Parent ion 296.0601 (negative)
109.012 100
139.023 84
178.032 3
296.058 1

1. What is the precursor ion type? [M-H]-
2. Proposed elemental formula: C13H15NO5S
3. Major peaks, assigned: 139.023 C7H7OS-; 109.012 C6H5S-
4. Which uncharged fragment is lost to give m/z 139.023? C6H7NO4
5. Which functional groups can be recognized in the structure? carboxylic acid; amide; morpholine; thiophene
6. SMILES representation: O=C(O)C1CN(C(=O)c2cc3c(s2)CCOC3)CCO1
7. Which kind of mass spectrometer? Bruker timsTOF Pro 2
8. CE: 40 eV
9. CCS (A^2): 170.0
